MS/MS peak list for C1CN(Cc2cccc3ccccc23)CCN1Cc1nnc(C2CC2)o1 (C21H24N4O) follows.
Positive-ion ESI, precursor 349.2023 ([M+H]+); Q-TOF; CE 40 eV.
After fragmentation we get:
97.0763 3 C5H9N2+
99.0919 6 C5H11N2+
115.0544 3
141.0703 100 C11H9+
239.1547 13 C16H19N2+
Collision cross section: 184.0
